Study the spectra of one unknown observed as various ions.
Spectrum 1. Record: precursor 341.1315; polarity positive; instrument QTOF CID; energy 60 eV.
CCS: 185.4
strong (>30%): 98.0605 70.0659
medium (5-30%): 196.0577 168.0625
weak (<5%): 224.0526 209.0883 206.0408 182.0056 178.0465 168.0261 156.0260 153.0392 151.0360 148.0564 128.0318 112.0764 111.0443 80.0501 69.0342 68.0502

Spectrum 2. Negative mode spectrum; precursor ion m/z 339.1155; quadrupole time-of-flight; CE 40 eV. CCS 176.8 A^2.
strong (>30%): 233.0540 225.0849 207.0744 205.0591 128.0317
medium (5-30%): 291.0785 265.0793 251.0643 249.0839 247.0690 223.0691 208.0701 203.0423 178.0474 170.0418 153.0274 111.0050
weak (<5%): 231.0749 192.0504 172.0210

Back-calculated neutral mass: 340.1242 from 341.1315 as [M+H]+; 340.1228 from 339.1155 as [M-H]-.
{"formula": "C16H18F2N2O4", "fragments": "from the [M-H]- precursor, 233.0540 C12H7F2N2O-; 225.0849 C11H11F2N2O-; 207.0744 C11H9F2N2-; 205.0591 C11H7F2N2-; 128.0317 C6H4F2N-", "smiles": "CCOC(=O)c1cc(F)c(F)cc1NC(=O)C1CCN(C(C)=O)C1"}
